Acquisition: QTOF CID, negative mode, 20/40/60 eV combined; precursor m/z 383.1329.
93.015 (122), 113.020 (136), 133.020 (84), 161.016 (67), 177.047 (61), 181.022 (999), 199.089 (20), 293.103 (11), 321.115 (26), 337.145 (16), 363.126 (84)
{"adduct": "[M-H]-", "candidate_formulas": "C20H18F2N4O2 (+1.0 ppm), C19H23ClF2N2O2 (-3.7 ppm), C16H25N4O3PS (+4.4 ppm), C11H25Cl2F3N6O (-4.5 ppm); 122 CHNOPSFCl formulas within 10 ppm", "formula": "C20H18F2N4O2", "precursor_ion": "C20H17F2N4O2-", "smiles": "CC(=O)Nc1cccc2c1CCN(Cc1noc(-c3ccc(F)cc3F)n1)C2"}
